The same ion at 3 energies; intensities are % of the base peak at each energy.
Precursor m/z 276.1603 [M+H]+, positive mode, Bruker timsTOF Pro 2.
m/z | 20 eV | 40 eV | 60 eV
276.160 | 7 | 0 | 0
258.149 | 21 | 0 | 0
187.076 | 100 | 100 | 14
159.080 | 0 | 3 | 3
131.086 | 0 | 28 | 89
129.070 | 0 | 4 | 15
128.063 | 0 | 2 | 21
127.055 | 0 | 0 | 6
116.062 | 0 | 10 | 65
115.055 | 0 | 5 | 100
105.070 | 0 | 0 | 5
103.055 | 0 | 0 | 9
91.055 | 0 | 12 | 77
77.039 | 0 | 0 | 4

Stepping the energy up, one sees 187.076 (C12H11O2+) lose its lead to 115.055 (C9H7+).
{"fragments": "258.149 C16H20NO2+, 187.076 C12H11O2+, 131.086 C10H11+, 129.070 C10H9+, 128.063 C10H8+, 116.062 C9H8+, 115.055 C9H7+", "formula": "C16H21NO3", "smiles": "CCC(O)CNC(=O)c1oc2c(C)ccc(C)c2c1C", "name": "N-[(2S)-2-hydroxybutyl]-3,4,7-trimethyl-1-benzofuran-2-carboxamide"}
